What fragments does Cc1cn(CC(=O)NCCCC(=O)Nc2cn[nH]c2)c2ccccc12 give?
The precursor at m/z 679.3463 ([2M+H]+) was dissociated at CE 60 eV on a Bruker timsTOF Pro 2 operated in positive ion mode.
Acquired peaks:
over 30%	144.081 [C10H10N+] / 172.077 [C11H10NO+]
5 to 30%	151.098 [C7H11N4+] / 152.107 / 257.129 [C15H17N2O2+]
up to 5%	143.074 [C10H9N+] / 148.024 / 152.085
CCS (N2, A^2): 254.9
